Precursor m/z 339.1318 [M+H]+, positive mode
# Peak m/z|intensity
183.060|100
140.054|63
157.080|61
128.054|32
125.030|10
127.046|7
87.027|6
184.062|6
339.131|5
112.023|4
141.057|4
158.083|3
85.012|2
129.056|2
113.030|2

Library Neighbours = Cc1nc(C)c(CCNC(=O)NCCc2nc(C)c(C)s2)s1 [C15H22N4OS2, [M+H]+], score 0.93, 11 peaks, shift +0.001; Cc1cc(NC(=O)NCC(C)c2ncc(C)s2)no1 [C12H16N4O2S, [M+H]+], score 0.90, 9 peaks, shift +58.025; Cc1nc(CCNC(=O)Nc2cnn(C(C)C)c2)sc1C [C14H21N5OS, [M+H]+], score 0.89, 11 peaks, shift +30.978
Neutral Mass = 338.1235
Candidate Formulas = C20H19FN2S (-2.3 ppm), C15H22N4OS2 (+3.0 ppm), C23H15FN2 (+7.7 ppm), C15H16F6N2 (+8.1 ppm), C12H15F5N6 (-9.8 ppm); 71 CHNOPSFCl formulas within 10 ppm
Formula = C15H22N4OS2
Precursor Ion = C15H23N4OS2+
Fragments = 183.060 C8H11N2OS+, 157.080 C7H13N2S+, 140.054 C7H10NS+, 128.054 C6H10NS+, 127.046 C6H9NS+, 125.030 C6H7NS+, 112.023 C5H6NS+
Groups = urea; thiazole
Smiles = CCc1cnc(CCNC(=O)NC(C)(C)c2nc(C)cs2)s1
Instrument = Bruker timsTOF Pro 2
Collision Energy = stepped 20/40/60 eV
Ccs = 184.4
